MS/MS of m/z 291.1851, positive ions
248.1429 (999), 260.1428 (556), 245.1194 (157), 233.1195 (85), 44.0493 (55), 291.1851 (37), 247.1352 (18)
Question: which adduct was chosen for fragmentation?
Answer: [M+H]+
Question: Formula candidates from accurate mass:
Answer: C12H26N4O2S (+0.6 ppm), C12H23F5N2 (-1.1 ppm), C20H22N2 (-1.6 ppm); 5 CHNOPSFCl formulas within 5 ppm
Question: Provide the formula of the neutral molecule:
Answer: C20H22N2
Question: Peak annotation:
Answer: 260.1428 C19H18N+; 248.1429 C18H18N+; 245.1194 C18H15N+
Question: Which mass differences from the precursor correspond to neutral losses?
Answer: CH5N (methylamine) to 260.1428
Question: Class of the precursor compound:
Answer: Benzocycloheptapyridines
Question: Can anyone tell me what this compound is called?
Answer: Azatadine
Question: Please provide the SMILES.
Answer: c1ccc2c(c1)C(=C1CCN(C)CC1)c1ncccc1CC2
Question: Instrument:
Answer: Orbitrap ID-X
Question: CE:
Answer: NCE 30
